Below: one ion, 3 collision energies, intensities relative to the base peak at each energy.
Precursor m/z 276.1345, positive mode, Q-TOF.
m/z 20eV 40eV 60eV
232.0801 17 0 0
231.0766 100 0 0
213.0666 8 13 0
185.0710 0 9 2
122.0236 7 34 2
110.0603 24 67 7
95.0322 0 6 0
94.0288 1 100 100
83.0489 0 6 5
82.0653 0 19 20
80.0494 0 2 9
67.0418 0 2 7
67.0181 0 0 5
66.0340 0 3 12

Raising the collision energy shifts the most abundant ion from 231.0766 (C12H11N2O3+) to 94.0288 (C5H4NO+).
ADDUCT	[M+H]+
FORMULA	C14H17N3O3
SMILES	CN(C)C(CNC(=O)c1ncccc1O)c1ccco1
